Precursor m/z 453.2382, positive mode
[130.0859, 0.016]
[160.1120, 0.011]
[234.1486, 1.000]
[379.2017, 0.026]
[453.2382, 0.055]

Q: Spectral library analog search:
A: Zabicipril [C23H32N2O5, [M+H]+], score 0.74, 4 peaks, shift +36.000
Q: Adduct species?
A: [M+H]+
Q: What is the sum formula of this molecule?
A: C26H32N2O5
Q: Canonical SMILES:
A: C(C)OC(=O)C(CCc1ccccc1)NC(C)C(=O)N(CC(=O)O)C1Cc2ccccc2C1
Q: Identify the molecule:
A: Delapril
Q: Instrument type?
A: Orbitrap ID-X
Q: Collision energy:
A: NCE 20%
